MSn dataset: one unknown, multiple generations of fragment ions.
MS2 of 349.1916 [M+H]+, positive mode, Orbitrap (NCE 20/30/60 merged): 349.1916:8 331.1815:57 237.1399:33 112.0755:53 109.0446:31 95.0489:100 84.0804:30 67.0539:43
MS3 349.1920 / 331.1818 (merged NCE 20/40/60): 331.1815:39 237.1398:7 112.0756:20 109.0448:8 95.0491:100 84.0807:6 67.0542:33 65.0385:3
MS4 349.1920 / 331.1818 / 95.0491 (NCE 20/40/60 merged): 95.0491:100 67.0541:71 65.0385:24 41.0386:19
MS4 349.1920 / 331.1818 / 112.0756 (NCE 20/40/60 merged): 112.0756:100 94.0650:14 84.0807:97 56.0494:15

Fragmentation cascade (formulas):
C19H26FN2O3+, minus H2O gives C19H24FN2O2+, minus C13H17FN2O gives C6H7O+
C19H26FN2O3+, minus H2O gives C19H24FN2O2+, minus C13H14FNO gives C6H10NO+
formula	C19H25FN2O3
smiles	O=C(NCc1ccc(F)cc1)C1CCN(C(=O)C2(O)CCCC2)CC1
